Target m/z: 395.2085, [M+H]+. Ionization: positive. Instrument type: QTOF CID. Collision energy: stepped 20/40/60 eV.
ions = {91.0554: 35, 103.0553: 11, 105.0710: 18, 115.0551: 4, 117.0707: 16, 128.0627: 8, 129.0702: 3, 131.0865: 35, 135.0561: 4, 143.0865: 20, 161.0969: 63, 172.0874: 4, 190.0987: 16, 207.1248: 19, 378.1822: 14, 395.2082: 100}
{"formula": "C22H26N4O3", "precursor_ion": "C22H27N4O3+", "fragments": "207.1248 C10H15N4O+; 190.0987 C10H12N3O+; 161.0969 C11H13O+; 143.0865 C11H11+; 131.0865 C10H11+; 117.0707 C9H9+; 105.0710 C8H9+; 91.0554 C7H7+", "smiles": "N1(c2ncccc2C(N)=O)CCN(C(=O)C2(c3ccccc3)CCOCC2)CC1"}
